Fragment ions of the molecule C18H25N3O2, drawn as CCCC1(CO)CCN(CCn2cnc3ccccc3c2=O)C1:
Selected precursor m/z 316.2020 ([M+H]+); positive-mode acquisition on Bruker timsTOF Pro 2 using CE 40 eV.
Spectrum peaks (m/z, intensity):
129.0457	176	C8H5N2+
170.1549	89	C10H20NO+
173.0715	999	C10H9N2O+
